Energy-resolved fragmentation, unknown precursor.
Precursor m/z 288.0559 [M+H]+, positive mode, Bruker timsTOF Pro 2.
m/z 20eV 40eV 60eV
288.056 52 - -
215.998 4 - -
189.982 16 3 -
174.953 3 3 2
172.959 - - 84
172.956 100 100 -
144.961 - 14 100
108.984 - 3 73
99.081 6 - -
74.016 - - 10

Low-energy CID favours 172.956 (C7H3Cl2O+), whereas high-energy CID favours 144.961 (C6H3Cl2+).
{"fragments": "189.982 C7H6Cl2NO+, 172.956 C7H3Cl2O+, 144.961 C6H3Cl2+, 108.984 C6H2Cl+", "formula": "C13H15Cl2NO2", "smiles": "CC(NC(=O)c1c(Cl)cccc1Cl)C1CCOC1"}
